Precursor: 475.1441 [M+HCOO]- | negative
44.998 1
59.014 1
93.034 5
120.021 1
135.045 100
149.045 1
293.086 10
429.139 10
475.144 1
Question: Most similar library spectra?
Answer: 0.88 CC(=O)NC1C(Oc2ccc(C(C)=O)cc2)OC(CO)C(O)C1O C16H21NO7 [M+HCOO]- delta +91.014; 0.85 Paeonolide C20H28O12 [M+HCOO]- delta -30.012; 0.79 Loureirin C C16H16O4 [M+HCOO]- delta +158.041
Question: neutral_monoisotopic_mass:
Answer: 430.1475
Question: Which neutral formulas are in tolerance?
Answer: C22H16F2N8 (-1.6 ppm), C19H28ClF4O2P (+1.7 ppm), C24H19F5N2 (-2.2 ppm), C19H26O11 (-3.8 ppm), C13H25Cl2F5N6 (+4.9 ppm); 111 CHNOPSFCl formulas within 5 ppm
Question: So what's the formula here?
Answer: C19H26O11
Question: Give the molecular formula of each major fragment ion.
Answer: 429.139 C19H25O11-, 293.086 C11H17O9-, 135.045 C8H7O2-
Question: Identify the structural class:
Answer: Organooxygen compounds / Carbohydrates and carbohydrate conjugates
Question: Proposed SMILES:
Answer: CC(=O)c1ccc(OC2OC(COC3OCC(O)C(O)C3O)C(O)C(O)C2O)cc1
Question: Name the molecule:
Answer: Bungeiside C
Question: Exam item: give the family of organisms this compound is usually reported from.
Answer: Asteraceae
Question: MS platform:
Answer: Orbitrap ID-X
Question: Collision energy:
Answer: merged NCE 15/20/60
